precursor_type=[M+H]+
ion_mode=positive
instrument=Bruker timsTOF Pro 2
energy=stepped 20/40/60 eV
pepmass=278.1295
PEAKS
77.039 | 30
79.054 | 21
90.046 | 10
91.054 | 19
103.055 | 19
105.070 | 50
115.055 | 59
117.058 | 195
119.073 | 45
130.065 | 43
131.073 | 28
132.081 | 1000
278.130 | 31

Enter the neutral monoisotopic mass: 277.1215
Name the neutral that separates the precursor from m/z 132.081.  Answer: C8H6N2O
Which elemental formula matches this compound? C17H15N3O
Rings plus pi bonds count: 12
Give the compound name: N-(3-cyanophenyl)-2-(2,3-dihydro-1H-indol-1-yl)acetamide
Any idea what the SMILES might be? N#Cc1cccc(NC(=O)CN2CCc3ccccc32)c1
